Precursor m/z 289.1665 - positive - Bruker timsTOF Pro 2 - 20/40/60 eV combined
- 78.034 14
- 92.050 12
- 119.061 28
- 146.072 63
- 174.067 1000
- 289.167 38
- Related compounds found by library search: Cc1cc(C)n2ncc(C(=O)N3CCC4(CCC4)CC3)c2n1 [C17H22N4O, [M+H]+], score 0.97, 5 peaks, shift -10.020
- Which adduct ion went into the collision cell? [M+H]+
- State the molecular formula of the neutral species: C15H20N4O2
- Exercise: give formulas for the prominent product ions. 174.067 C9H8N3O+, 146.072 C8H8N3+
- Identify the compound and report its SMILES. CCC1CN(C(=O)c2cnn3c(C)cc(C)nc23)CCO1
- Title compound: 4-{5,7-dimethylpyrazolo[1,5-a]pyrimidine-3-carbonyl}-2-ethylmorpholine
